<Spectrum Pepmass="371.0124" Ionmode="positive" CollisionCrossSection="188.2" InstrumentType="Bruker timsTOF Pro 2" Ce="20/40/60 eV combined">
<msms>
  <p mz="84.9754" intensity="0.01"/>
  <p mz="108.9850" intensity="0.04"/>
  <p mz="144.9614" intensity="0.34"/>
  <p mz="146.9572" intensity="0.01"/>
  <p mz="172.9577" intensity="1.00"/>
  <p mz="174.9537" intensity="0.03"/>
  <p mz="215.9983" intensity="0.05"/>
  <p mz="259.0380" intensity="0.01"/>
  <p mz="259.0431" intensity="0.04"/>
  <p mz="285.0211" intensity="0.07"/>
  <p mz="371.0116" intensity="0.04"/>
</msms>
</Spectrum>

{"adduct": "[M+H]+", "formula": "C14H12Cl2N4O2S", "smiles": "C(=O)(c1cnns1)N1CCN(C(=O)c2cc(Cl)cc(Cl)c2)CC1"}
